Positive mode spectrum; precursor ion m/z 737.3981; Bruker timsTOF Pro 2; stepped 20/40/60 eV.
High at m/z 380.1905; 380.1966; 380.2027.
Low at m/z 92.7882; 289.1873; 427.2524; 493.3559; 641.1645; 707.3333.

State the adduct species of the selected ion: [2M+Na]+
Write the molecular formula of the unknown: C20H27N3O3
